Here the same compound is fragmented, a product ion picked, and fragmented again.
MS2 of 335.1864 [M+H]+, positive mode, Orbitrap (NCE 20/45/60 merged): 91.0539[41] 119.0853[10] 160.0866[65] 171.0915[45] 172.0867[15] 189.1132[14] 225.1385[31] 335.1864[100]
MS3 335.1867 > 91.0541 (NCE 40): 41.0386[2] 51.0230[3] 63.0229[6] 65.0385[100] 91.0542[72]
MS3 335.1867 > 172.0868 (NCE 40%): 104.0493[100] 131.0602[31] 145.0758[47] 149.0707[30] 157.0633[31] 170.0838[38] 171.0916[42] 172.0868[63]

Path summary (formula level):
C20H23N4O+ -(C13H16N4O)-> C7H7+
C20H23N4O+ -(C10H13NO)-> C10H10N3+
formula	C20H22N4O
smiles	CCC(C(=O)N1CCc2c(cnc3cc(C)nn23)C1)c1ccccc1
